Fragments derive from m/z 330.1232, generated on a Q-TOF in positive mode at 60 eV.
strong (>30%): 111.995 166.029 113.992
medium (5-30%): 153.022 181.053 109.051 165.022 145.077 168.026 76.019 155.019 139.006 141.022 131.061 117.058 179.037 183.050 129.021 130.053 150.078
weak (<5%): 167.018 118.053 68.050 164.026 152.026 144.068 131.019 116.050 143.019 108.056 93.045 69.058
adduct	[M+H]+
candidate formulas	C15H16ClN7 (+1.1 ppm), C13H20FN5S2 (+4.6 ppm), C14H20ClN3O4 (+5.1 ppm), C10H16FN9OS (-7.1 ppm); 55 CHNOPSFCl formulas within 10 ppm
formula	C15H16ClN7
smiles	Cc1cc(NC2CCN(c3ncccc3Cl)C2)n2ncnc2n1
name	1-(3-chloropyridin-2-yl)-N-{5-methyl-[1,2,4]triazolo[1,5-a]pyrimidin-7-yl}pyrrolidin-3-amine
